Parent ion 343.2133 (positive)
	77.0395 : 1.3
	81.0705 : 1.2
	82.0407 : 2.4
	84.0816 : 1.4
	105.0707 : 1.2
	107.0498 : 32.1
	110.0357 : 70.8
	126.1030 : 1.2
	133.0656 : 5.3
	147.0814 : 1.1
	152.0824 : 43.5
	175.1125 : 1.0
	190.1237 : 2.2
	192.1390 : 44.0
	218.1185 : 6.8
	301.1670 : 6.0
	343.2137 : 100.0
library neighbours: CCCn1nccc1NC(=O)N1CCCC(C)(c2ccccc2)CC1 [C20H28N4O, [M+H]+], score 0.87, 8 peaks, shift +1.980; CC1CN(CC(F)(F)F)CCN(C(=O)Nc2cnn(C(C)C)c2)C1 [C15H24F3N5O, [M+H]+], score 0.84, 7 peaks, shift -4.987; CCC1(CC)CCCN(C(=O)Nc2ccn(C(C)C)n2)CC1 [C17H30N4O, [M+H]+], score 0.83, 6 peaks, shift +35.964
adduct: [M+H]+
neutral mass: 342.2056
formula: C19H26N4O2
fragments: 301.1670 C16H21N4O2+, 218.1185 C13H16NO2+, 192.1390 C12H18NO+, 152.0824 C7H10N3O+, 133.0656 C9H9O+, 110.0357 C4H4N3O+, 107.0498 C7H7O+
neutral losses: C3H6 (propene) to 301.1670
smiles: CC(C)n1cc(NC(=O)N2CCCCC2Cc2ccc(O)cc2)cn1
instrument: Bruker timsTOF Pro 2
collision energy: 20/40/60 eV combined
ccs: 183.0
